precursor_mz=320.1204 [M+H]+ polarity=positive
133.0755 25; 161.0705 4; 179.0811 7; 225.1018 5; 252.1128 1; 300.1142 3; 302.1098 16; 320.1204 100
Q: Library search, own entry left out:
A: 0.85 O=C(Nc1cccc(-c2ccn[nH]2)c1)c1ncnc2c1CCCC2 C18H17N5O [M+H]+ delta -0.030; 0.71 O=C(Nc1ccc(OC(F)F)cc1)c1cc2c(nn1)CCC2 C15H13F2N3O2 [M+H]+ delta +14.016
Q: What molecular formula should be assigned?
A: C16H15F2N3O2
Q: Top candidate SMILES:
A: c12c(ncnc1C(=O)Nc1cccc(OC(F)F)c1)CCCC2
Q: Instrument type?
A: Orbitrap ID-X
Q: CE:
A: NCE 20
